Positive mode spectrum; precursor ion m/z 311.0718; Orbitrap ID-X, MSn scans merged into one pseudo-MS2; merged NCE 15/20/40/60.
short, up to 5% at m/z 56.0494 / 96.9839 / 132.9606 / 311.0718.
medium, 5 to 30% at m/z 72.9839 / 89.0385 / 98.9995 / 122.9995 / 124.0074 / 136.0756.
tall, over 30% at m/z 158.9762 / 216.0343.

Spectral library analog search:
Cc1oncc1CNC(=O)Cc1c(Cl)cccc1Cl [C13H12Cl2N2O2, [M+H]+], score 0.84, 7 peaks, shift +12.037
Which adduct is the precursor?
[M+H]+
Formulas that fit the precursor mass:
C10H12F6O4 (+1.8 ppm), C15H16Cl2N2O (+1.8 ppm), C10H15FN2O6S (+3.3 ppm); 35 CHNOPSFCl formulas within 5 ppm
Proposed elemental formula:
C15H16Cl2N2O
Peak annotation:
216.0343 C10H12Cl2N+; 158.9762 C7H5Cl2+; 124.0074 C7H5Cl+; 122.9995 C7H4Cl+; 89.0385 C7H5+
Structure, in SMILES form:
Clc1cccc(CNCCCOc2ccccn2)c1Cl
